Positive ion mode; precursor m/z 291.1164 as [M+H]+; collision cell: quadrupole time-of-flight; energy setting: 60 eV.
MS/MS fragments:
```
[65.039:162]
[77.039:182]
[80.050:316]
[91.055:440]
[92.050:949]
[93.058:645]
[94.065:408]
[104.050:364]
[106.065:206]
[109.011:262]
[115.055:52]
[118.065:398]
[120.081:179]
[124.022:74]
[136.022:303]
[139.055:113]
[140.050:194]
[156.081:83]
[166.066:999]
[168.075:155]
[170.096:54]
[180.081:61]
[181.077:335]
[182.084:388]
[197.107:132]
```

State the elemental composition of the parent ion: C15H19N2O2S+. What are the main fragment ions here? 166.066 C12H8N+, 94.065 C6H8N+, 93.058 C6H7N+, 92.050 C6H6N+, 91.055 C7H7+. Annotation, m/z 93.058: C6H7N+. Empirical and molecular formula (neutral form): C15H18N2O2S. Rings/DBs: 8. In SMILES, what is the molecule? CCS(=O)(=O)c1ccccc1N(C)Cc1cccnc1. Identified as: 2-(ethanesulfonyl)-N-methyl-N-[(pyridin-3-yl)methyl]aniline.
